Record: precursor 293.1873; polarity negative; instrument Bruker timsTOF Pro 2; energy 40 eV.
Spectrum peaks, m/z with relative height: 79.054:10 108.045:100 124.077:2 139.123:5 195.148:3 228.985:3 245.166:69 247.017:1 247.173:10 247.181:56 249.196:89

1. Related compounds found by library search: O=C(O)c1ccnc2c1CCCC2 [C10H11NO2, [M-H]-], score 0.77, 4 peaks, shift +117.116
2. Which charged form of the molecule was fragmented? [M-H]-
3. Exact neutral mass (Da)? 294.1943
4. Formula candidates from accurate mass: C16H26N2O3 (+0.8 ppm), C14H28F2N2S (+1.5 ppm), C9H23FN8O2 (+6.0 ppm); 14 CHNOPSFCl formulas within 10 ppm
5. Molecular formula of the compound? C16H26N2O3
6. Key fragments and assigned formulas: 249.196 C15H25N2O-, 245.166 C15H21N2O-, 108.045 C6H6NO-
7. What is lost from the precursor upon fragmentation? CO2 (carbon dioxide) to 249.196
8. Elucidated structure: OC(=O)C1(C(=O)NCC2CCC(CN)CC2)CC=CCC1
